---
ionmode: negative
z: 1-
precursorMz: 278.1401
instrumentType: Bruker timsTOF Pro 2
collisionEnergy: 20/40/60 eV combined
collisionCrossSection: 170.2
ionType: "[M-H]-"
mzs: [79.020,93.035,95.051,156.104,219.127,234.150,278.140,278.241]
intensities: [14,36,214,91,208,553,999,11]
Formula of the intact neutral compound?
C15H21NO4
Annotate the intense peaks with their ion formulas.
234.150 C14H20NO2-; 219.127 C13H17NO2-; 156.104 C8H14NO2-; 95.051 C6H7O-; 93.035 C6H5O-
Which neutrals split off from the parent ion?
CO2 (carbon dioxide) to 234.150
Which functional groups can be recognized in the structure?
carboxylic acid; amide; piperidine; furan
Write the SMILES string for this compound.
Cc1cc(C(=O)N2CCCCC2CCC(=O)O)c(C)o1
Identity:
3-[1-(2,5-dimethylfuran-3-carbonyl)piperidin-2-yl]propanoic acid
